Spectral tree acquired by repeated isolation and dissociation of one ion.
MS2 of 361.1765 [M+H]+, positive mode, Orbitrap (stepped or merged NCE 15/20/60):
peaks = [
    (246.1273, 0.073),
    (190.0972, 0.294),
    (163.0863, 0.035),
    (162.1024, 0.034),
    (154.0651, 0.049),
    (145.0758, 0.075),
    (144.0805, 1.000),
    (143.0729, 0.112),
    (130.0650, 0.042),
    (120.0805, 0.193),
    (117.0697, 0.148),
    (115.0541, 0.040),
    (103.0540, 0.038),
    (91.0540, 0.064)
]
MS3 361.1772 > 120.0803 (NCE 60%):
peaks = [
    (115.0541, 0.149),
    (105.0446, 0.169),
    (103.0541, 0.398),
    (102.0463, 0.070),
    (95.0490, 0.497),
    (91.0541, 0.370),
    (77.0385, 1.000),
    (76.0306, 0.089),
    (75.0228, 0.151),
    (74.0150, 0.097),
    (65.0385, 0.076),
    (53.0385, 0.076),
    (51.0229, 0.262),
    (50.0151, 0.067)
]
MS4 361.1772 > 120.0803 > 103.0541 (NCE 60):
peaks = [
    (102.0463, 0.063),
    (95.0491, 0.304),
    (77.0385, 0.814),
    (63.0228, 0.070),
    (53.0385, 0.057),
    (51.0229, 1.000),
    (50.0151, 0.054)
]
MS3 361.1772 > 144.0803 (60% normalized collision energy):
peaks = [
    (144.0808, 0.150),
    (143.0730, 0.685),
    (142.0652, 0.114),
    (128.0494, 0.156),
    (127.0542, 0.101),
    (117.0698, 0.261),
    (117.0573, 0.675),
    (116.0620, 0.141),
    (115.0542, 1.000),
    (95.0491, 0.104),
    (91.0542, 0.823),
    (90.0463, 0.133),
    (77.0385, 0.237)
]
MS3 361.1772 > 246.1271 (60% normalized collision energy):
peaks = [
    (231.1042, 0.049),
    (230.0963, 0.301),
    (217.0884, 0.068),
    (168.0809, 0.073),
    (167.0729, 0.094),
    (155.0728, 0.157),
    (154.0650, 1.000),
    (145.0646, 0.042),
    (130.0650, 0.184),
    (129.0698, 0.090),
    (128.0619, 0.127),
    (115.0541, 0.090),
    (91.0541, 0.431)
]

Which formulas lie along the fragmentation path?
C20H21N6O+ -(C12H11N5O)-> C8H10N+ -(H3N)-> C8H7+
C20H21N6O+ -(C10H11N5O)-> C10H10N+
Formula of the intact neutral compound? C20H20N6O
Propose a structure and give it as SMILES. c1cccc(C(Cn2cnnn2)C(=O)NCCc2c[nH]c3ccccc23)c1
